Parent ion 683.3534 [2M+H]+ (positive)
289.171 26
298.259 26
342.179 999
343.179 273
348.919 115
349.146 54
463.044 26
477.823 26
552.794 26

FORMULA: C19H23N3O3
INSTRUMENT: Bruker timsTOF Pro 2
COLLISION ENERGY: 20 eV
CCS: 264.8
